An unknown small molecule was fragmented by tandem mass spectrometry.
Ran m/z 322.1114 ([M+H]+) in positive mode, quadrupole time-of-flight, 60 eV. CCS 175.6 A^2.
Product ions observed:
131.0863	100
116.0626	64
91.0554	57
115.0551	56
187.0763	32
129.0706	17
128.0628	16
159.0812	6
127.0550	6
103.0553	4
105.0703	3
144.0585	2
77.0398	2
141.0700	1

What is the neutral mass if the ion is [M+H]+? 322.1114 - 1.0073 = 321.1041 Da.
Within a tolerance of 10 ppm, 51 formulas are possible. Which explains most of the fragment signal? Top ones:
C14H13F2N5O2 +1.2 ppm, 100%
C16H19NO4S +2.0 ppm, 100%
C11H14F3N5O3 -2.3 ppm, 100%
C9H14ClF2N9 +3.9 ppm, 100%
Tie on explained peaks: C16H19NO4S vs C14H13F2N5O2. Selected C16H19NO4S at +2.0 ppm, RDBE 8.
Main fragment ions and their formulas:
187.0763 C12H11O2+, loss of C4H9NO2S
159.0812 C11H11O+, loss of C5H9NO3S
131.0863 C10H11+, loss of C6H9NO4S
129.0706 C10H9+, loss of C6H11NO4S
128.0628 C10H8+, loss of C6H12NO4S
127.0550 C10H7+, loss of C6H13NO4S
116.0626 C9H8+, loss of C7H12NO4S
115.0551 C9H7+, loss of C7H13NO4S
Structure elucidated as O=S(C)(=O)C1CN(C(=O)c2oc3c(C)ccc(C)c3c2C)C1; its formula is C16H19NO4S.
